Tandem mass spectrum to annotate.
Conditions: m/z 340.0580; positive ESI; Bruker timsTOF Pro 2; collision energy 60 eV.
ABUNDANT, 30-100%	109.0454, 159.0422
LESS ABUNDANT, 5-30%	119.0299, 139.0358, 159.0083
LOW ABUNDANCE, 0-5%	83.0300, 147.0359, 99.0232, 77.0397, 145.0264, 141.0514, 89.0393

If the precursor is [M+H]+, then M = 340.0580 - 1.0073 = 339.0507 Da.
Taking C11H12F3N3O4S from the 102 candidates at 10 ppm (+2.0 ppm error, RDBE 6).
Formulas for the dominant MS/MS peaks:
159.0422 C8H6F3+, loss of C3H7N3O4S
139.0358 C8H5F2+, loss of C3H8FN3O4S
Matched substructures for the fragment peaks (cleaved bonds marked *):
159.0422 *c1ccc(C(F)(F)F)cc1C
Identified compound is 2-[2-methyl-4-(trifluoromethyl)benzenesulfonamido]propanediamide; C11H12F3N3O4S; Cc1cc(C(F)(F)F)ccc1S(=O)(=O)NC(C(N)=O)C(N)=O
